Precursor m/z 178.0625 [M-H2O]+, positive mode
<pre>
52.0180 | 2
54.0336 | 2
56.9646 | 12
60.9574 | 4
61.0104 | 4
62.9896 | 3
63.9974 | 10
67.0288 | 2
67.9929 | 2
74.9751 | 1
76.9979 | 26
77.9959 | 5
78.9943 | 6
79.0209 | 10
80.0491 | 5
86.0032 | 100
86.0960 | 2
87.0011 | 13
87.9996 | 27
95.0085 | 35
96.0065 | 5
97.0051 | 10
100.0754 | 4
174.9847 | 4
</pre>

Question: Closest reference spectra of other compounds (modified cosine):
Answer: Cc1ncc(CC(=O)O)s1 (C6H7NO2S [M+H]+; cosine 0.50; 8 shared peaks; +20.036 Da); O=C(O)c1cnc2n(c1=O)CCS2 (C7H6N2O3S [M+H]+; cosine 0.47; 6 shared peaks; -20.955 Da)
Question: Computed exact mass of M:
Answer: 196.0736
Question: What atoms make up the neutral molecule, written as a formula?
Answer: C10H12O4
Question: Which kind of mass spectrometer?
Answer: Orbitrap ID-X
Question: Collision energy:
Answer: NCE 60
